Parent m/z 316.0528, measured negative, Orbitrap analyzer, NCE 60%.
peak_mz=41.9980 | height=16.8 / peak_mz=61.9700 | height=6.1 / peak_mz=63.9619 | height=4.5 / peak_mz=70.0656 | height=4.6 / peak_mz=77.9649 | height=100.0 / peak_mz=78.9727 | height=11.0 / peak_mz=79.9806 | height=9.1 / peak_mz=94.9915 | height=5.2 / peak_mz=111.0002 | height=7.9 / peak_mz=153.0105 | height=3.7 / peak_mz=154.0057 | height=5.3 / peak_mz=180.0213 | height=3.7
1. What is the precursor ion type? [M-H]-
2. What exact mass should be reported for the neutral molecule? 317.0601
3. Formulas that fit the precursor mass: C12H16ClN3O3S (0.0 ppm), C10H12FN5O4S (+2.1 ppm), C7H17Cl2N7OS (+2.7 ppm); 34 CHNOPSFCl formulas within 5 ppm
4. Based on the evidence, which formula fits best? C12H16ClN3O3S
5. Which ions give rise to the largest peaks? 111.0002 C6H4Cl-, 79.9806 H2NO2S-, 78.9727 HNO2S-, 77.9649 NO2S-, 41.9980 CNO-
6. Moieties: amide, sulfonamide, benzene ring, aryl chloride
7. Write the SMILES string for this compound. N1(S(N)(=O)=O)CCCN(C(=O)c2ccc(Cl)cc2)CC1
